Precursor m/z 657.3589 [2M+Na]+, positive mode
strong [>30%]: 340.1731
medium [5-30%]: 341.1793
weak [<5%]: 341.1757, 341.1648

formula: C16H23N5O2
instrument: Bruker timsTOF Pro 2
collision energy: 20 eV
ccs: 262.7
